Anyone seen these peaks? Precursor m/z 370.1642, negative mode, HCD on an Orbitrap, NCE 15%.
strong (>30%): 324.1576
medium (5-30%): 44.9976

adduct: [M+HCOO]-
neutral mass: 325.1651
candidate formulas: C14H28ClNO5 (+1.2 ppm), C16H19N7O (+2.7 ppm), C10H21F2N7O3 (-4.3 ppm); 16 CHNOPSFCl formulas within 5 ppm
formula: C16H19N7O
precursor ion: C17H20N7O3-
name: EiM08-40251
smiles: Cc1cc(C)n(CCNC(=O)c2ccc(C)c(-n3cnnn3)c2)n1
